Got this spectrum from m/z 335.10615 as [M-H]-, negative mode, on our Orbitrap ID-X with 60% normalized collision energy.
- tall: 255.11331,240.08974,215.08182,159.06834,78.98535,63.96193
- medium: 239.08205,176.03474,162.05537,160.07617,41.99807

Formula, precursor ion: C16H19N2O4S-. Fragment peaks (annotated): 255.11331 C15H15N2O2-; 240.08974 C14H12N2O2-; 215.08182 C12H11N2O2-; 160.07617 C10H10NO-; 159.06834 C10H9NO-; 78.98535 CH3O2S-; 63.96193 O2S-; 41.99807 CNO-. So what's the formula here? C16H20N2O4S. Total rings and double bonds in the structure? 8. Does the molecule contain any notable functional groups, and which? amide; lactam; benzene ring; pyrrolidine. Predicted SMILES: CC1(C)C(=O)Nc2ccc(C(=O)N3CCC(S(C)(=O)=O)C3)cc21.
